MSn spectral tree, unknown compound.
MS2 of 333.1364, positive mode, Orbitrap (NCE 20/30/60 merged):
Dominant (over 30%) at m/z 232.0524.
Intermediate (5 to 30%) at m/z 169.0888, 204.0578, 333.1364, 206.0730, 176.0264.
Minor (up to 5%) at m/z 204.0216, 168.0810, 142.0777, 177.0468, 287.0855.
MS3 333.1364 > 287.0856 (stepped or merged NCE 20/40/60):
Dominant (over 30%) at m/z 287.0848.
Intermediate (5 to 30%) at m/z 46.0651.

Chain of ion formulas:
C18H22ClN2O2+ -(CH6N2)-> C17H16ClO2+
{"adduct": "[M+H]+", "formula": "C18H21ClN2O2", "name": "4-(4-CHLOROPHENYL)-1-ETHYL-N-[(OXOLAN-2-YL)METHYL]-1H-PYRROLE-2-CARBOXAMIDE", "smiles": "CCn1cc(-c2ccc(Cl)cc2)cc1C(=O)NCC1CCCO1"}
